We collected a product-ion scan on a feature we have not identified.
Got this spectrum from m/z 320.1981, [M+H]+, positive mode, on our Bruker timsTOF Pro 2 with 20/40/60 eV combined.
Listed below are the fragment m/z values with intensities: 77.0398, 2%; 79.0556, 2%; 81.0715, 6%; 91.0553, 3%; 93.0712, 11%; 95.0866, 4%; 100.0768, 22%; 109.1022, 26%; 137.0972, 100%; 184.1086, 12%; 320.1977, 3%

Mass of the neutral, [M+H]+ basis: 320.1981 - 1.0073 = 319.1908 Da
Only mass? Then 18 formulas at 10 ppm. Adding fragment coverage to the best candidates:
C10H25N9OS +1.7 ppm, 100%
C17H25N3O3 +3.9 ppm, 100%
C11H26N7O2P +7.1 ppm, 100%
C12H23F2N7O -7.5 ppm, 100%
Result: C17H25N3O3 (+3.9 ppm, RDBE 7). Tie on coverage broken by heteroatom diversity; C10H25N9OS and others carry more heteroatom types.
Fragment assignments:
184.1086 C8H14N3O2+, loss of C9H12O
137.0972 C9H13O+, loss of C8H13N3O2
109.1022 C8H13+, loss of C9H13N3O3
100.0768 C5H10NO+, loss of C12H16N2O2; methylene-morpholinium
95.0866 C7H11+, loss of C10H15N3O3
93.0712 C7H9+, loss of C10H17N3O3
91.0553 C7H7+, loss of C10H19N3O3
81.0715 C6H9+, loss of C11H17N3O3
Bond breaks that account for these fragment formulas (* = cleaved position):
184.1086 *N1CCOC(C)C1c1nc(C)no1
137.0972 *C(=O)C=C1CCC(C)CC1
109.1022 *C=C1CCC(C)CC1
100.0768 *C1C(C)OCCN1*
Conclusion: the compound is Cc1noc(C2C(C)OCCN2C(=O)C=C2CCC(C)CC2)n1, formula C17H25N3O3.
